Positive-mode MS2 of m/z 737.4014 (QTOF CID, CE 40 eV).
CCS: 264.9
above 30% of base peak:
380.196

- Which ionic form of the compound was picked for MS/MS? [2M+Na]+
- What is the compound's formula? C20H27N3O3
- Assign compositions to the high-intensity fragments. 380.196 C20H27N3NaO3+
- RDBE: 9
